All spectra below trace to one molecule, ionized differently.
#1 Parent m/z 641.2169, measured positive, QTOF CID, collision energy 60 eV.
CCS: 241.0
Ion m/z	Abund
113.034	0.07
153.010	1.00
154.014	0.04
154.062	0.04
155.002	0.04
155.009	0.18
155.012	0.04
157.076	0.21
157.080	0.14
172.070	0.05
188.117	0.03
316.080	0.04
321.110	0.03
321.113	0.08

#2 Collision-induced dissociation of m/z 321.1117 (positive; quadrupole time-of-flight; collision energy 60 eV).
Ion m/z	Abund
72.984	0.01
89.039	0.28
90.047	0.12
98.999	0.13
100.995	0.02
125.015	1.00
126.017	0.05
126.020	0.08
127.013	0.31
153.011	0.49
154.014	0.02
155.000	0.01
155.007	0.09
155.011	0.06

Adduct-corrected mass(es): 320.1048 from 641.2169 as [2M+H]+; 320.1044 from 321.1117 as [M+H]+.
1. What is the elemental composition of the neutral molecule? C15H17ClN4O2
2. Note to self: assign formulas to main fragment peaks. from the [2M+H]+ precursor, 153.010 C8H6ClO+
3. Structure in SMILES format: Cc1ccc(C(=O)N2CCCC(c3nc(=O)[nH][nH]3)C2)c(Cl)c1
